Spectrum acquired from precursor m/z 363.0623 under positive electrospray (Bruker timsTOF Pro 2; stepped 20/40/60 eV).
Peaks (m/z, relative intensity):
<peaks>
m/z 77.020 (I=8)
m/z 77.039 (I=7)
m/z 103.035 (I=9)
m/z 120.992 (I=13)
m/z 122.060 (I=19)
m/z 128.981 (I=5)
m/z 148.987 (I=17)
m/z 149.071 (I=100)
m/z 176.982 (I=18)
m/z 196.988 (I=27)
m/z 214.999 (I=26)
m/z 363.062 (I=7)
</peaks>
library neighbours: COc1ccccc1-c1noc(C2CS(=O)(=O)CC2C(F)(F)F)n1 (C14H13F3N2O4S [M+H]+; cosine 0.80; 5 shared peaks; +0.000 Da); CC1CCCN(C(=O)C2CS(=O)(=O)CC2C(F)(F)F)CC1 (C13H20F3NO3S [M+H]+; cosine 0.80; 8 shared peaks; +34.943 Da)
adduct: [M+H]+
formula: C14H13F3N2O4S
diagnostic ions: 77.039 = phenyl
smiles: COc1ccc(-c2noc(C3CS(=O)(=O)CC3C(F)(F)F)n2)cc1
